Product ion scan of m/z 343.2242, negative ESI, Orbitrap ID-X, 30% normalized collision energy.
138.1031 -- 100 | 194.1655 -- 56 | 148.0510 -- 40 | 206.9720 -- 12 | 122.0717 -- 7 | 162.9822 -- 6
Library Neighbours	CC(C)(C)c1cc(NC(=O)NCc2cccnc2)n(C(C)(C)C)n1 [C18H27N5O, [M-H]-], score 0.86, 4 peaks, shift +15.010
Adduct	[M-H]-
Neutral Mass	344.2325
Formula	C18H28N6O
Fragments	194.1655 C11H20N3-, 148.0510 C7H6N3O-, 138.1031 C7H12N3-, 122.0717 C6H8N3-
Smiles	Cc1nccc(CNC(=O)Nc2cc(C(C)(C)C)nn2C(C)(C)C)n1
